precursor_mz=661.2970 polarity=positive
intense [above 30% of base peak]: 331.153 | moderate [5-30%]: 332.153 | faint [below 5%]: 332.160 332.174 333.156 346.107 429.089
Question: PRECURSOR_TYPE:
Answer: [2M+H]+
Question: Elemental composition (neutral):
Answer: C15H18N6O3
Question: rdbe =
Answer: 10
Question: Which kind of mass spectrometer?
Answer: Bruker timsTOF Pro 2
Question: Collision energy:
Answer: 20 eV
Question: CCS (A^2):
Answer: 235.8
